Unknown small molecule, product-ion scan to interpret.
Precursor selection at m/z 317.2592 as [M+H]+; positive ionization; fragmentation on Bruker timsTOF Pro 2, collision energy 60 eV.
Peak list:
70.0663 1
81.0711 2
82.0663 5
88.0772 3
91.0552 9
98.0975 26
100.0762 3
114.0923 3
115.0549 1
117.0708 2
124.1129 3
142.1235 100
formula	C20H32N2O
groups	alcohol, secondary amine, tertiary amine, benzene ring, piperidine
smiles	C(NC1CCC(C)(c2ccccc2)C1)C1CCN(CCO)CC1
name	2-(4-{[(3-methyl-3-phenylcyclopentyl)amino]methyl}piperidin-1-yl)ethan-1-ol
